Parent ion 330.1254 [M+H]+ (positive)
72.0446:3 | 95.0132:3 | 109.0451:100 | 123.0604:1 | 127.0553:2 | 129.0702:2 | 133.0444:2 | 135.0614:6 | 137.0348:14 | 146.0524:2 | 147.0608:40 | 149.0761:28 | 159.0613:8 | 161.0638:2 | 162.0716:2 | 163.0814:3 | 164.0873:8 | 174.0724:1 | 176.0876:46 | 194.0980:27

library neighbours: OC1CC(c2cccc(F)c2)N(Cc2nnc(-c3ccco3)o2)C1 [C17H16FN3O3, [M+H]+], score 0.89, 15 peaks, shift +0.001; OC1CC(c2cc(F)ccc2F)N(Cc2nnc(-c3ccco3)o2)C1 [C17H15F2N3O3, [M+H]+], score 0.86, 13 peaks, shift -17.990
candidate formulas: C17H16FN3O3 (+1.7 ppm), C9H23N5O4S2 (-3.1 ppm), C10H13F2N9O2 (+6.4 ppm), C12H25ClNO5P (+6.8 ppm); 54 CHNOPSFCl formulas within 10 ppm
formula: C17H16FN3O3
rdbe: 11
groups: alcohol, tertiary amine, benzene ring, pyrrolidine, furan, aryl fluoride
smiles: OC1CC(c2ccc(F)cc2)N(Cc2nnc(-c3ccco3)o2)C1
instrument: Bruker timsTOF Pro 2
collision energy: 40 eV
ccs: 177.5
